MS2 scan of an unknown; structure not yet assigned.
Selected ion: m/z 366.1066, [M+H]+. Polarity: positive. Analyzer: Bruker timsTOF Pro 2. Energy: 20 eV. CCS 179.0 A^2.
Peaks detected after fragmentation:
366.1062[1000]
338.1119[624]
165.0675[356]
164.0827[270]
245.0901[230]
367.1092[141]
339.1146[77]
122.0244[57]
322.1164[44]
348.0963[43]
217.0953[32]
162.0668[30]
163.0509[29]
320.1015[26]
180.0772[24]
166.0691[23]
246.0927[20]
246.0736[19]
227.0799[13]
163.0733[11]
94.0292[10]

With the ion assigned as [M+H]+, the free molecule has mass 366.1066 - 1.0073 = 365.0993.
115 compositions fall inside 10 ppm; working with C17H14F3N3O3 (+1.6 ppm; RDBE 11).
Product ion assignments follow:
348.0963 C17H13F3N3O2+, loss of water (H2O)
338.1119 C16H15F3N3O2+, loss of carbon monoxide (CO)
322.1164 C16H15F3N3O+, loss of CO2
245.0901 C11H12F3N2O+, loss of C6H3NO2
217.0953 C10H12F3N2+, loss of C7H3NO3
Fragment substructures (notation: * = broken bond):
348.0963 *c1cccnc1C(=O)N1CCNC(=O)C1c1ccc(C(F)(F)F)cc1
338.1119 *NCCN(C(=O)c1ncccc1O)C(*)c1ccc(C(F)(F)F)cc1
245.0901 *N1CCNC(=O)C1c1ccc(C(F)(F)F)cc1
Candidate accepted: O=C1NCCN(C(=O)c2ncccc2O)C1c1ccc(C(F)(F)F)cc1, C17H14F3N3O3.
